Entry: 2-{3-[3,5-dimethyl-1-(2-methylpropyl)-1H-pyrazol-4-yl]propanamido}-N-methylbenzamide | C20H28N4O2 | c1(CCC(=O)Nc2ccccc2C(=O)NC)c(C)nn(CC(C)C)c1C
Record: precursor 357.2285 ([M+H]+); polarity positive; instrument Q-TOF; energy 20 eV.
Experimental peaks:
    357.2290=0.77
    326.1866=0.53
    207.1499=0.20
    165.1392=1.00
    151.0875=0.08
    120.0452=0.03
Ion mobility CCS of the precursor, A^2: 182.7
